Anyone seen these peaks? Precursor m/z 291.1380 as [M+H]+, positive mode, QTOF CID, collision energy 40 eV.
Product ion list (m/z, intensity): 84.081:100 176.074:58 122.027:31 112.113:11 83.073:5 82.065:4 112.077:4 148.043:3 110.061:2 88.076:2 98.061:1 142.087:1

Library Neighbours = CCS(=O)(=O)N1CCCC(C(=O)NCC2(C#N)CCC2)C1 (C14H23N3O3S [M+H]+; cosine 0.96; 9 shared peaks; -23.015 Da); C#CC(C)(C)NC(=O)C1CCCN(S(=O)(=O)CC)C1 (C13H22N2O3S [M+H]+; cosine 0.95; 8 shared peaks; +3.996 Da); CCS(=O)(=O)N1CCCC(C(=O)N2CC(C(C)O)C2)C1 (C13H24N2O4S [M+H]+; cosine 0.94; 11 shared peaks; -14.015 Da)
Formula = C12H22N2O4S
Precursor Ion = C12H23N2O4S+
Groups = amide; alcohol; sulfonamide; piperidine
Smiles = CCS(=O)(=O)N1CCCC(C(=O)NC2CC(O)C2)C1
